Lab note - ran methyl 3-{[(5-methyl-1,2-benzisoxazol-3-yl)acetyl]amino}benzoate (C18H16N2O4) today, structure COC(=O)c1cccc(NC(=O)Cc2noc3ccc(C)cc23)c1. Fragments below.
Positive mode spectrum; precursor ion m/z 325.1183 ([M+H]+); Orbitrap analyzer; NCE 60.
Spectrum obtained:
91.054=100%[C7H7+] 164.071=81%[C9H10NO2+] 147.044=51%[C9H7O2+] 116.049=47%[C8H6N+] 118.065=46%[C8H8N+] 146.060=40%[C9H8NO+] 119.049=29%[C8H7O+] 146.023=26%[C8H4NO2+] 152.071=22%[C8H10NO2+] 93.057=17%[C6H7N+] 120.044=15%[C7H6NO+] 109.065=11%[C7H9O+] 174.055=10%[C10H8NO2+] 175.063=9%[C10H9NO2+] 65.038=9% 119.060=8%
